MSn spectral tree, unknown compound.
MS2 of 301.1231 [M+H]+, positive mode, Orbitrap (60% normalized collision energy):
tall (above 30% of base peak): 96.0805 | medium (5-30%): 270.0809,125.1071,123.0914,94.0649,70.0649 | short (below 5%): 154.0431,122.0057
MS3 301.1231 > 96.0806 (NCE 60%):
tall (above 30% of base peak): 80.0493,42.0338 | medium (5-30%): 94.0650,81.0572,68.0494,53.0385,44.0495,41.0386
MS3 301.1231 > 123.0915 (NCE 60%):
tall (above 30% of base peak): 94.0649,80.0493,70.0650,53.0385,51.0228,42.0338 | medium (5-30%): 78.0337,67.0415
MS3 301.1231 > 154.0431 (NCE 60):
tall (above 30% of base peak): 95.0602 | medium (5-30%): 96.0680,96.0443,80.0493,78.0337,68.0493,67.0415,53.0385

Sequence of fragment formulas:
C14H17N6S+ -(C8H7N5S)-> C6H10N+
FORMULA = C14H16N6S
SMILES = CN1CCC(c2nnc3sc(-c4ccncc4)nn23)CC1
